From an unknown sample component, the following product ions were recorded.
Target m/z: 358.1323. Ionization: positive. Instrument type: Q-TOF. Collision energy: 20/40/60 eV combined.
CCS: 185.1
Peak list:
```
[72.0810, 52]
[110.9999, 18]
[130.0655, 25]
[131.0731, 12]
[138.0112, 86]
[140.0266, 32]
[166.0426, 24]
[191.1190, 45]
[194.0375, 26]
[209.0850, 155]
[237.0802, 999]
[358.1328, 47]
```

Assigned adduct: [M+H]+. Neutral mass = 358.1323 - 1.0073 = 357.1250 Da.
10 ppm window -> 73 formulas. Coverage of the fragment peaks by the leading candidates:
C12H20ClN9S -0.2 ppm, 100%
C19H20ClN3O2 +1.7 ppm, 100%
C14H21Cl2N7 +4.1 ppm, 100%
Fragment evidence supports C19H20ClN3O2 and C14H21Cl2N7 equally; accepted formula C19H20ClN3O2 at +1.7 ppm with RDBE 11.
Main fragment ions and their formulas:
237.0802 C12H14ClN2O+, loss of C7H7NO
209.0850 C11H14ClN2+, loss of C8H7NO2
140.0266 C7H7ClN+, loss of C12H14N2O2
138.0112 C7H5ClN+, loss of C12H16N2O2
72.0810 C4H10N+, loss of C15H11ClN2O2
Product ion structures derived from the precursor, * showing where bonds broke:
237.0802 *CN(C)C1CCN(c2ccccc2Cl)C1=O
140.0266 *CN(*)c1ccccc1Cl
138.0112 *CN(*)c1ccccc1Cl
Taken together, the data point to CN(CC(=O)Nc1ccccc1)C1CCN(c2ccccc2Cl)C1=O (C19H20ClN3O2).
